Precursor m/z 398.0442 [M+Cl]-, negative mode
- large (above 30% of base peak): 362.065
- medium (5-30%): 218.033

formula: C16H9F4N5O
smiles: c1(C(F)F)cc(C(F)F)n2nc(C(=O)Nc3ccc(C#N)cc3)cc2n1
instrument: Orbitrap ID-X
collision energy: NCE 20
